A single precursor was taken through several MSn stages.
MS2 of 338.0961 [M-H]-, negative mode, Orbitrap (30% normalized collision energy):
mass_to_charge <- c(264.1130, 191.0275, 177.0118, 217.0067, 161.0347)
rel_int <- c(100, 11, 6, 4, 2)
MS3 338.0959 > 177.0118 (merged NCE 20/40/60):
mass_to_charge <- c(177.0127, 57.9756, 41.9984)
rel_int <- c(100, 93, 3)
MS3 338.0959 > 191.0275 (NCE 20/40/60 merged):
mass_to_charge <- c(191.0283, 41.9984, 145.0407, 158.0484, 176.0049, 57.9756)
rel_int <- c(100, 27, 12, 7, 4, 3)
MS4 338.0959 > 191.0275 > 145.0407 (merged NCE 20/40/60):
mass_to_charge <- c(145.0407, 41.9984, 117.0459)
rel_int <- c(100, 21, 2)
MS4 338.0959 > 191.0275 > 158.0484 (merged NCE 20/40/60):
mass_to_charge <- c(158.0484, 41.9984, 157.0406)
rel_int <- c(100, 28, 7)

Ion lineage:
C18H16N3O2S- -(C10H11NO)-> C8H5N2OS-
C18H16N3O2S- -(C9H9NO)-> C9H7N2OS- -(CH2S)-> C8H5N2O-
C18H16N3O2S- -(C9H9NO)-> C9H7N2OS- -(HS)-> C9H6N2O-
Which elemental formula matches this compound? C18H17N3O2S. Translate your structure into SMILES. Cc1cccc(C)c1NC(=O)CSc1nc(=O)c2ccccc2[nH]1.
